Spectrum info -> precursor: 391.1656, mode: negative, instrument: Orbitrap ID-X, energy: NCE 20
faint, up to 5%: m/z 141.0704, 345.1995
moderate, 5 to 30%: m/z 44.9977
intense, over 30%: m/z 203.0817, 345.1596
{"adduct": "[M+HCOO]-", "neutral_mass": "346.1681", "formula": "C22H22N2O2", "fragments": "345.1596 C22H21N2O2-, 203.0817 C11H11N2O2-, 141.0704 C11H9-", "neutral_losses": "CH2O2 (formic acid from the adduct) to 345.1596", "smiles": "CC(C)C(=O)Nc1cccc(NC(=O)Cc2cccc3ccccc23)c1"}
